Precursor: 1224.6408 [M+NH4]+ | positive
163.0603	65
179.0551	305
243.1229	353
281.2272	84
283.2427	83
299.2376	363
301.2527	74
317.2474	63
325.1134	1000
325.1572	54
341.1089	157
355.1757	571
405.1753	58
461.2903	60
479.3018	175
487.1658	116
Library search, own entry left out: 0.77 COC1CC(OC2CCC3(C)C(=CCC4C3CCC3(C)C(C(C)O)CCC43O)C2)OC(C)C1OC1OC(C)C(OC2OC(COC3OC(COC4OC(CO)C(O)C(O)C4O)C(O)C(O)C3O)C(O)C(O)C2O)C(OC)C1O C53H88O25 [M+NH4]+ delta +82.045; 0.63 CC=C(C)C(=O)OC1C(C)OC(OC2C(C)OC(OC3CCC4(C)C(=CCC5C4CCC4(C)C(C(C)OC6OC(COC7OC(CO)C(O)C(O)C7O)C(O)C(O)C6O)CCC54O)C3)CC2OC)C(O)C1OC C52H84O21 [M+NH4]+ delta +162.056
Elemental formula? C58H94O26
What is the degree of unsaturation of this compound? 12
Which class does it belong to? Lipids and lipid-like molecules > Steroids and steroid derivatives > Steroidal glycosides
Best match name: Hoodigoside L
What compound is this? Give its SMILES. CC=C(C)C(=O)OC1C(C)OC(OC2C(C)OC(OC3CCC4(C)C(=CCC5C4CCC4(C)C(C(C)OC6OC(COC7OC(COC8OC(CO)C(O)C(O)C8O)C(O)C(O)C7O)C(O)C(O)C6O)CCC54O)C3)CC2OC)C(O)C1OC
Typical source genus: Hoodia
Which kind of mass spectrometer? Orbitrap ID-X
Collision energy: 15% (normalized)
